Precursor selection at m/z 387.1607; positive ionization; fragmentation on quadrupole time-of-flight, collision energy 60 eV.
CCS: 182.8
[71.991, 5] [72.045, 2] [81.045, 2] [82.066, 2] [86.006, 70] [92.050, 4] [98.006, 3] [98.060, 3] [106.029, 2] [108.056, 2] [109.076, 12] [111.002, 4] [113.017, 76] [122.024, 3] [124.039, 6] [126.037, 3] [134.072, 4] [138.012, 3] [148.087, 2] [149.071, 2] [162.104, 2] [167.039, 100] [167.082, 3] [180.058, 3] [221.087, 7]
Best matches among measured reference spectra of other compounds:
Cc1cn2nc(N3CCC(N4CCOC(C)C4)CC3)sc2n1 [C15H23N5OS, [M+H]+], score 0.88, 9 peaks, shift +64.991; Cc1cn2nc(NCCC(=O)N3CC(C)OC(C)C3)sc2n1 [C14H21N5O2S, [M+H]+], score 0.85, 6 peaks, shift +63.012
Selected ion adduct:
[M+H]+
Formulas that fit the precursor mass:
C19H28Cl2N2O2 (+1.7 ppm), C18H22N6O2S (+2.4 ppm), C14H28ClFN4O3S (-5.3 ppm), C11H27N6O5PS (+8.5 ppm), C19H27ClO6 (+9.9 ppm); 113 CHNOPSFCl formulas within 10 ppm
Provide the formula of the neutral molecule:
C18H22N6O2S
Give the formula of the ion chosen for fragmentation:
C18H23N6O2S+
Functional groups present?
amide; pyridine; piperidine; imidazole
Resolved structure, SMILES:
Cc1cn2nc(N3CCC(Oc4ccc(C(=O)N(C)C)cn4)CC3)sc2n1
